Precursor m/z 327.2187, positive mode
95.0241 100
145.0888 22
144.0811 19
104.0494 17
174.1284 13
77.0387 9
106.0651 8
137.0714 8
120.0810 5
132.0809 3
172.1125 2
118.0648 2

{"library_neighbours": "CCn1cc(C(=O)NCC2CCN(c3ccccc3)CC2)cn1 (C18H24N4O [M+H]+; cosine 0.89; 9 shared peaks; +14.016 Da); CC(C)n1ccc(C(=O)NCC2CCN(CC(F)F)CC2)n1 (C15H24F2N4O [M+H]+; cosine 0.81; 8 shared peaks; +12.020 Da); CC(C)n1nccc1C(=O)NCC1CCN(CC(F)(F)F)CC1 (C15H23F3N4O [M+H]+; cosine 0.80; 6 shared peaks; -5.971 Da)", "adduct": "[M+H]+", "candidate_formulas": "C19H26N4O (+2.3 ppm), C9H27FN10S (-3.3 ppm), C12H23FN10 (+7.1 ppm), C12H31N4O4P (+9.6 ppm); 20 CHNOPSFCl formulas within 10 ppm", "formula": "C19H26N4O", "smiles": "CC(C)n1ccc(C(=O)NCC2CCN(c3ccccc3)CC2)n1", "instrument": "Bruker timsTOF Pro 2", "collision_energy": "60 eV", "ccs": "183.1"}
